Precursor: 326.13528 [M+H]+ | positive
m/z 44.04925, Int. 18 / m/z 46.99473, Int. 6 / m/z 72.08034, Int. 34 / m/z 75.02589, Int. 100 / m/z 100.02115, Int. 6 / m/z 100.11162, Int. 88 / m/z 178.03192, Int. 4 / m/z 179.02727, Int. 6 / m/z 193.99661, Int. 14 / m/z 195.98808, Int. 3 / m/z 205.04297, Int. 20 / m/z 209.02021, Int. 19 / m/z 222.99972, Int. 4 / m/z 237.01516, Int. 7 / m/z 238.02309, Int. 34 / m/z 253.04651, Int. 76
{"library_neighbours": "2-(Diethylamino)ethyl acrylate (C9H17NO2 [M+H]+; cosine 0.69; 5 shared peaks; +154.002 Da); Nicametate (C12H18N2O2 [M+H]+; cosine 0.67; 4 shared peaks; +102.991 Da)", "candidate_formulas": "C12H19ClF3N5 (-0.3 ppm), C15H23N3OS2 (-0.8 ppm), C17H18F3NO2 (-3.0 ppm); 23 CHNOPSFCl formulas within 5 ppm", "formula": "C15H23N3OS2", "smiles": "CCN(CC)CCOc1nc(SC)nc2sc(C)c(C)c12", "instrument": "Orbitrap ID-X", "collision_energy": "NCE 60"}
